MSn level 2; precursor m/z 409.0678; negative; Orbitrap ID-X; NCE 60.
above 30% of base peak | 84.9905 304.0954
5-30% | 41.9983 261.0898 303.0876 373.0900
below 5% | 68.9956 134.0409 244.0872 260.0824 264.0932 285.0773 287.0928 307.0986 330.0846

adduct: [M+Cl]-
formula: C18H13F3N4O2
smiles: NC(=O)c1cccc(-c2cc(Nc3ccc(OC(F)(F)F)cc3)ncn2)c1
name: GNF-2
